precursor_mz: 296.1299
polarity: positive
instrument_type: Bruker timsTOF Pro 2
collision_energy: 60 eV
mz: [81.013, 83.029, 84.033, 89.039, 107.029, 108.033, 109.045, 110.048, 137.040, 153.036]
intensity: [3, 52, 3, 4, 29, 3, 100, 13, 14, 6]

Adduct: [M+H]+
Candidate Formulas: C15H18FNO4 (+2.2 ppm), C11H17N7OS (+3.7 ppm), C12H18N5O2P (+9.5 ppm); 26 CHNOPSFCl formulas within 10 ppm
Formula: C15H18FNO4
Fragments: 153.036 C8H6FO2+, 137.040 C8H6FO+, 109.045 C7H6F+, 107.029 C7H4F+
Diagnostic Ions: 109.045 = fluorobenzyl
Smiles: CN(CC(=O)O)C(=O)c1ccc(F)c(COCC2CC2)c1
